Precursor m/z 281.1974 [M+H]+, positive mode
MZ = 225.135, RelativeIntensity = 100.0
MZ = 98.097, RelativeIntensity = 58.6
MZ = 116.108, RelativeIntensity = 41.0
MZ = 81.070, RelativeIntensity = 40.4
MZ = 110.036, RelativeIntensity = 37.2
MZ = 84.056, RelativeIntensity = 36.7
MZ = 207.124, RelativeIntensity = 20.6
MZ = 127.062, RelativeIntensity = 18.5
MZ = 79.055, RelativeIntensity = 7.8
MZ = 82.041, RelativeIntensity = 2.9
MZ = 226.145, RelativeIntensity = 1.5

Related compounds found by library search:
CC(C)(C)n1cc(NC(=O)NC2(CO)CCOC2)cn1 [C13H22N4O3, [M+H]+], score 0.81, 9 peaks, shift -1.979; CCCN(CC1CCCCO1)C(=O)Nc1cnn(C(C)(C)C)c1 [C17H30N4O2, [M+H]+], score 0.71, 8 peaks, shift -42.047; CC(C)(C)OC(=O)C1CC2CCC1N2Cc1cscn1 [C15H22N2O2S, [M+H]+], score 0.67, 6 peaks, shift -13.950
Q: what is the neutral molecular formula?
C14H24N4O2
Label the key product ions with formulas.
225.135 C10H17N4O2+; 207.124 C10H15N4O+; 127.062 C4H7N4O+; 116.108 C6H14NO+; 110.036 C4H4N3O+; 98.097 C6H12N+; 84.056 C3H6N3+; 81.070 C6H9+
Translate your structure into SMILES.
n1(C(C)(C)C)nccc1NC(=O)NC1CCCCC1O
Which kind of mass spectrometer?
Bruker timsTOF Pro 2
Energy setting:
20/40/60 eV combined
CCS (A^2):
166.7
